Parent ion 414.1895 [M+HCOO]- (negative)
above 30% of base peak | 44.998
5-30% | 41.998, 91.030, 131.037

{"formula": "C18H23N7O2", "smiles": "O=C(NCC12CCCC1CN(c1ccc3nnnn3n1)C2)C1=CCOCC1", "instrument": "Orbitrap ID-X", "collision_energy": "NCE 60"}
